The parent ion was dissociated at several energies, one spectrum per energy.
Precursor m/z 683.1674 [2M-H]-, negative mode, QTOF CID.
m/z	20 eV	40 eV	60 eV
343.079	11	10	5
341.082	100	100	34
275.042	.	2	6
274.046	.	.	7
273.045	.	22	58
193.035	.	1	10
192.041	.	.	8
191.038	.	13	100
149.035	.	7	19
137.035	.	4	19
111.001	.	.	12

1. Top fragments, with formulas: 273.045 C14H10ClN2O2-, 191.038 C10H8ClN2-, 149.035 C7H5N2O2-, 111.001 C6H4Cl-
2. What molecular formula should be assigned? C17H15ClN4O2
3. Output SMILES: [nH]1ccc(C(=O)NCC(c2ccc(Cl)cc2)n2ccnc2)cc1=O
4. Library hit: N-[2-(4-chlorophenyl)-2-(1H-imidazol-1-yl)ethyl]-2-oxo-1,2-dihydropyridine-4-carboxamide
